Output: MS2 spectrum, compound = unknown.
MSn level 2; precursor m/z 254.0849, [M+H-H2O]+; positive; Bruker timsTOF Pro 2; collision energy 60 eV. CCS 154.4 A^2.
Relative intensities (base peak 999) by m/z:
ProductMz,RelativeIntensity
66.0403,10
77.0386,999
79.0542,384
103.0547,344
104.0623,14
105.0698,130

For [M+H-H2O]+ the neutral molecule weighs 254.0849 + 17.0033 = 271.0882.
10 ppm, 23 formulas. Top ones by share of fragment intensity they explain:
C10H11F2N5O2 +0.4 ppm, 99%
C12H17NO4S +1.3 ppm, 99%
C7H12F3N5O3 -3.8 ppm, 99%
C13H10FN5O +4.6 ppm, 99%
C12H14FNO5 +9.5 ppm, 99%
Coverage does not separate C12H17NO4S from C10H11F2N5O2; the formula is C12H17NO4S (+1.3 ppm, RDBE 5).
Identify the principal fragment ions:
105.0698 C8H9+, loss of C4H7NO3S
103.0547 C8H7+, loss of C4H9NO3S
77.0386 C6H5+, loss of C6H11NO3S; phenyl
Bond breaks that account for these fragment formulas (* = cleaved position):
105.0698 *c1cc(C)ccc1C
103.0547 *c1cc(C)ccc1C
Best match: Cc1ccc(C)c(S(=O)(=O)NCCCC(=O)O)c1 [C12H17NO4S]
